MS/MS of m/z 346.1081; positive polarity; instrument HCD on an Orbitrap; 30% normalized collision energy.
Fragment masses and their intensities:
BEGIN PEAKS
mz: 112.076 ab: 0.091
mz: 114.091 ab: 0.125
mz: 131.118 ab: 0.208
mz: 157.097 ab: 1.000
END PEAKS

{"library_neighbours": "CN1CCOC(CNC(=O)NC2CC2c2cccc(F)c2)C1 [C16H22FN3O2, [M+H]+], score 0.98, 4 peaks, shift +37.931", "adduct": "[M+H]+", "candidate_formulas": "C15H21Cl2N3O2 (-0.7 ppm), C14H12F5N5 (-1.3 ppm), C19H17F2NOS (+2.7 ppm); 37 CHNOPSFCl formulas within 5 ppm", "formula": "C15H21Cl2N3O2", "rdbe": "6", "groups": "tertiary amine; urea; benzene ring; morpholine; aryl chloride", "smiles": "CN1CCOC(CNC(=O)NCCc2cc(Cl)cc(Cl)c2)C1"}
